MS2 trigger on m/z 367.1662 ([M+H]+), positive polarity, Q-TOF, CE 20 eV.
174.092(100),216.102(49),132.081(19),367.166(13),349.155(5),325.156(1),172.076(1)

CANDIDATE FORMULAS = C21H28ClFS (+1.4 ppm), C21H22N2O4 (+2.6 ppm), C19H27FN2S2 (-2.9 ppm), C11H20F6N6O (-3.7 ppm), C14H24F6N2S (+6.8 ppm); 79 CHNOPSFCl formulas within 10 ppm
FORMULA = C21H22N2O4
RDBE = 12
SMILES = CC(=O)N1CCc2ccccc2C1CC(=O)NCc1cccc(C(=O)O)c1
